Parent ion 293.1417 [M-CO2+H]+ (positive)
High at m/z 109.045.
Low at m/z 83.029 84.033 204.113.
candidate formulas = C8H23ClFN6O3P (+0.2 ppm), C18H16F4N2 (-2.1 ppm), C15H17FN4O4 (+2.6 ppm); 66 CHNOPSFCl formulas within 10 ppm
formula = C15H17FN4O4
precursor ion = C14H18FN4O2+
fragments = 109.045 C7H6F+
diagnostic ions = 109.045 = fluorobenzyl
smiles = COC(C)(C(=O)O)C(=O)Nc1nnn(Cc2ccccc2F)c1C
instrument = Bruker timsTOF Pro 2
collision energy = 40 eV
